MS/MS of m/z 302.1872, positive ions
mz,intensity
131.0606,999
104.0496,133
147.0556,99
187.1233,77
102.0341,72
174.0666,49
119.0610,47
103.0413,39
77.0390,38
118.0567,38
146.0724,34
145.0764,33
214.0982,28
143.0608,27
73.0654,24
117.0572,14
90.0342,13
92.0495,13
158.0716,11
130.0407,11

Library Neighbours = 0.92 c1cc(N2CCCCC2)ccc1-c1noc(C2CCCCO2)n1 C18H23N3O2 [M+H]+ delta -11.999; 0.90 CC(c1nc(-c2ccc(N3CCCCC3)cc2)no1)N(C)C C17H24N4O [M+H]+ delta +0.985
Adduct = [M+H]+
Formula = C17H23N3O2
Fragments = 174.0666 C9H8N3O+; 147.0556 C8H7N2O+; 146.0724 C8H8N3+; 119.0610 C7H7N2+; 104.0496 C7H6N+; 103.0413 C7H5N+; 102.0341 C7H4N+; 77.0390 C6H5+
Diagnostic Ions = 77.0390 = phenyl
Rdbe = 8
Smiles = COC(C)(C)c1nc(-c2ccc(N3CCCCC3)cc2)no1
Instrument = Bruker timsTOF Pro 2
Collision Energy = 60 eV
Ccs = 183.3
